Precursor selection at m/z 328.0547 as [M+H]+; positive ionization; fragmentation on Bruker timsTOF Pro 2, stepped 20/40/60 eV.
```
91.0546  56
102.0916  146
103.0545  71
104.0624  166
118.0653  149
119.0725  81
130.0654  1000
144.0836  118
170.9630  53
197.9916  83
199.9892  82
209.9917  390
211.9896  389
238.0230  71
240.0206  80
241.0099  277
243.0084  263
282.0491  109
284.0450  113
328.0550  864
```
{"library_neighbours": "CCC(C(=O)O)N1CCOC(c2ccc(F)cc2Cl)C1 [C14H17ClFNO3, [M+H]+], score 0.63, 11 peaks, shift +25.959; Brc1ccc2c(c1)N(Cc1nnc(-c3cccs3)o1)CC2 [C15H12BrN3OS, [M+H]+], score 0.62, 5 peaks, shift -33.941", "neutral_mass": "327.0470", "formula": "C14H18BrNO3", "diagnostic_ions": "91.0546 = benzyl/tropylium", "smiles": "CCC(C(=O)O)N1CCOC(c2ccccc2Br)C1", "name": "2-[2-(2-bromophenyl)morpholin-4-yl]butanoic acid"}
